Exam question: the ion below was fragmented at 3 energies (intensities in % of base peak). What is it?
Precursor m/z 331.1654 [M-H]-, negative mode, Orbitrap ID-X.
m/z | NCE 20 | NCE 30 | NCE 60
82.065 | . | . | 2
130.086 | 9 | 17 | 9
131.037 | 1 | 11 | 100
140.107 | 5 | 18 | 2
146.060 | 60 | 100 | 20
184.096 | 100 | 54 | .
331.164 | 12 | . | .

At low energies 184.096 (C9H14NO3-) dominates the spectrum; 131.037 (C8H5NO-) does so at high energies.
Q: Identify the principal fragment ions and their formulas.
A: 184.096 C9H14NO3-; 146.060 C9H8NO-; 140.107 C8H14NO-; 131.037 C8H5NO-; 130.086 C6H12NO2-
Q: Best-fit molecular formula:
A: C18H24N2O4
Q: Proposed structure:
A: COc1cccc2ccn(CCC(=O)NC(CC(C)C)C(=O)O)c12
